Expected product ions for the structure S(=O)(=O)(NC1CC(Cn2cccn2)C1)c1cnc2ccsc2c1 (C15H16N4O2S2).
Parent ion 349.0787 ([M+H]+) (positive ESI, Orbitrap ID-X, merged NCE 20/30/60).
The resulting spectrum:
m_z <- c(67.0541, 69.0446, 81.0445, 134.0059, 135.0916, 152.0165, 197.9677, 349.0781)
h <- c(84, 41, 32, 43, 97, 53, 31, 100)
annotation <- c("C5H7+", "C3H5N2+", "C4H5N2+", "C7H4NS+", "C8H11N2+", NA, "C7H4NO2S2+", "C15H17N4O2S2+")
